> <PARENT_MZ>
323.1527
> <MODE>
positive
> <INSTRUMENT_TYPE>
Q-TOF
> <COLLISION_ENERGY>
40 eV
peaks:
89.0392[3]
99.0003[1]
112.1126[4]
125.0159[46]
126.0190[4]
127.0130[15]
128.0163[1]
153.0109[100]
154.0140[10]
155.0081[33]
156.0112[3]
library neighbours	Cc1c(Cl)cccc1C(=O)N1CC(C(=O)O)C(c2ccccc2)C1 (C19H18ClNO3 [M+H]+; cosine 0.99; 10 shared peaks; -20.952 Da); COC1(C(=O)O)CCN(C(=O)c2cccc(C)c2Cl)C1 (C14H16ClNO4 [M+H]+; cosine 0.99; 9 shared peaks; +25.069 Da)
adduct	[M+H]+
neutral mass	322.1448
candidate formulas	C12H20F2N4O4 (+0.5 ppm), C10H22F4N4OS (+1.2 ppm), C17H23ClN2O2 (+1.9 ppm); 38 CHNOPSFCl formulas within 10 ppm
formula	C17H23ClN2O2
diagnostic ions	125.0159 = chlorobenzyl
smiles	CC(=O)NC(C)C1CCN(C(=O)c2cccc(Cl)c2C)CC1
